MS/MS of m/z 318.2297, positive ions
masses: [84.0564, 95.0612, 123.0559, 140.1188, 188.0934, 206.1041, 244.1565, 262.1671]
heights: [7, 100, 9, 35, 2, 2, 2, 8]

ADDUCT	[M+H]+
CANDIDATE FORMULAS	C17H27N5O (+2.7 ppm), C16H32ClN3O (-3.0 ppm), C16H31NO5 (+6.9 ppm); 8 CHNOPSFCl formulas within 10 ppm
FORMULA	C17H27N5O
SMILES	Cn1cc(CC(=O)Nc2cc(C(C)(C)C)nn2C(C)(C)C)cn1
NAME	N-(1,3-di-tert-butyl-1H-pyrazol-5-yl)-2-(1-methyl-1H-pyrazol-4-yl)acetamide
INSTRUMENT	Bruker timsTOF Pro 2
COLLISION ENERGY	40 eV
CCS	181.8
